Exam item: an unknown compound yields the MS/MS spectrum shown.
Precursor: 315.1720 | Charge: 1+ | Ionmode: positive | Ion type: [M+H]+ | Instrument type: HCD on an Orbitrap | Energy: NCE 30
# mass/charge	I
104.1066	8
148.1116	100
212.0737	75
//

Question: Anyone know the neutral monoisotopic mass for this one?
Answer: 314.1664
Question: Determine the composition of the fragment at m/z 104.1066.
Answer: C5H14NO+
Question: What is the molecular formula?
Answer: C15H26N2O3S
Question: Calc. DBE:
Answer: 4
Question: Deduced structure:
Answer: c1(C(C)NCCC(C)(C)O)ccc(S(=O)(=O)N(C)C)cc1
